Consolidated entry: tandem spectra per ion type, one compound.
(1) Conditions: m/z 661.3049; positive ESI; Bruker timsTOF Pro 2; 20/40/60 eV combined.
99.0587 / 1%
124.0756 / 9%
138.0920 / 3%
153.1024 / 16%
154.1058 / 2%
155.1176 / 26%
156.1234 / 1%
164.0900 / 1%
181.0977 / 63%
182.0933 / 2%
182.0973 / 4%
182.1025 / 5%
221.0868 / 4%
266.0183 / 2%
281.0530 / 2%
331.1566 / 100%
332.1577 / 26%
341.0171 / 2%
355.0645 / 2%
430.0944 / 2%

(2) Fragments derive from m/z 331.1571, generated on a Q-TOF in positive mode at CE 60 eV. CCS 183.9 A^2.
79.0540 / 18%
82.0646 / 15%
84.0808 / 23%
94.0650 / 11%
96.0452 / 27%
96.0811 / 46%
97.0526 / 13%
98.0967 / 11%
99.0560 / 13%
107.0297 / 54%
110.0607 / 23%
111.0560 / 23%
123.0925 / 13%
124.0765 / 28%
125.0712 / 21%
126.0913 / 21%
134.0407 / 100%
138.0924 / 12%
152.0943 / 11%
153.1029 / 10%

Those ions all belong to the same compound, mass 330.1488 from 661.3049 as [2M+H]+; 330.1498 from 331.1571 as [M+H]+.
Suggest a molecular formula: C17H19FN4O2. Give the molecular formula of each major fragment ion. from the [2M+H]+ precursor, 331.1566 C17H20FN4O2+; 181.0977 C9H13N2O2+; 155.1176 C8H15N2O+; 153.1024 C8H13N2O+; 124.0756 C7H10NO+. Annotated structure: CN1CC2C(CCCN2C(=O)NCc2ccc(C#N)c(F)c2)C1=O.
